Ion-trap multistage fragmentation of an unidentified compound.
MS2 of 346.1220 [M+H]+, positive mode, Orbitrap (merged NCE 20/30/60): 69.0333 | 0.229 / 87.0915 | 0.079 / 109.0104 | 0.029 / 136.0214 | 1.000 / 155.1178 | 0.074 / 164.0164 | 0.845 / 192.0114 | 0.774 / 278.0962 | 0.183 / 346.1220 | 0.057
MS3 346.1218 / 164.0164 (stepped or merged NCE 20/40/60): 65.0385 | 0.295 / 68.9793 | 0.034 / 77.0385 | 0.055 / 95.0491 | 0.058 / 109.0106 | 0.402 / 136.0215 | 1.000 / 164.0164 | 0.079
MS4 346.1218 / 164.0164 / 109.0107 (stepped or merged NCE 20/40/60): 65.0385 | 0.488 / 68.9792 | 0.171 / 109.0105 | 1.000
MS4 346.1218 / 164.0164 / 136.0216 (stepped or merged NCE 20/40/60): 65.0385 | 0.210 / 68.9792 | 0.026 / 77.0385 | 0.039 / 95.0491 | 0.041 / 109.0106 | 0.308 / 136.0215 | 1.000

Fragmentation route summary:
C17H20N3O3S+, minus C9H14N2O2 gives C8H6NOS+, minus C2HNO gives C6H5S+
C17H20N3O3S+, minus C9H14N2O2 gives C8H6NOS+, minus CO gives C7H6NS+
FORMULA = C17H19N3O3S
SMILES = O=C(Cn1c(=O)sc2ccccc21)N1CCN(C(=O)C2CC2)CC1
